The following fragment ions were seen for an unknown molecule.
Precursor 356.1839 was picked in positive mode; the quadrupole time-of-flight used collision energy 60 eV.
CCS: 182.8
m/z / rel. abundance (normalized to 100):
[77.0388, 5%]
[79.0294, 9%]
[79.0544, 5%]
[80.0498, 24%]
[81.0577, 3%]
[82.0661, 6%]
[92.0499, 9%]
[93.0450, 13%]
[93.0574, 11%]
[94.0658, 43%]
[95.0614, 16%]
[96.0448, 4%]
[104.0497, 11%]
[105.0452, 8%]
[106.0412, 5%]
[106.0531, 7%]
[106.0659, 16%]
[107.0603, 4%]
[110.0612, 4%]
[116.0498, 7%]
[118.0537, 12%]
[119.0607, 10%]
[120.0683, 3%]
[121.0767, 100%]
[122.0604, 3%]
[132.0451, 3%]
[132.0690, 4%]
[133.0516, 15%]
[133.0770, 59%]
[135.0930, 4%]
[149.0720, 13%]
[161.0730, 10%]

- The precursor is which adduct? [M+H]+
- What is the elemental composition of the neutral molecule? C17H21N7O2
- Translate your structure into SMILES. COCCN1C(=O)CC(CNc2nccnc2C#N)C1c1cnn(C)c1
